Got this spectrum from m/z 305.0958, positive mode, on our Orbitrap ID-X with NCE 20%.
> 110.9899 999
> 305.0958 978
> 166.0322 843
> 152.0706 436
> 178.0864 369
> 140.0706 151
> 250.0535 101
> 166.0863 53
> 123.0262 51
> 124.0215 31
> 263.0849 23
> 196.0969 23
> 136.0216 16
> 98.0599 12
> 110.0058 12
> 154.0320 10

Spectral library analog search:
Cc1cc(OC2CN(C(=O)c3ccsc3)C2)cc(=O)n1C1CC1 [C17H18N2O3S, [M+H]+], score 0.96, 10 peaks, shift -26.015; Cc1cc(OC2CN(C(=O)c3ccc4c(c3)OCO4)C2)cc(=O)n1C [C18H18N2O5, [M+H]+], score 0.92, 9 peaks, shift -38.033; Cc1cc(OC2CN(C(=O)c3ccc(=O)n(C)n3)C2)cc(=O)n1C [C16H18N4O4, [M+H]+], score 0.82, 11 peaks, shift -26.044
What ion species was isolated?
[M+H]+
Formula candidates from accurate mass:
C15H13F5O (-0.4 ppm), C8H16N8OS2 (-1.1 ppm), C15H16N2O3S (+1.2 ppm), C10H19F3N2OS2 (-1.9 ppm), C13H18F2N2S2 (+1.9 ppm); 31 CHNOPSFCl formulas within 5 ppm
What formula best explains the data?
C15H16N2O3S
Which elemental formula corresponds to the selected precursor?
C15H17N2O3S+
Output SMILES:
Cc1cc(OC2CN(C(=O)c3cccs3)C2)cc(=O)n1C
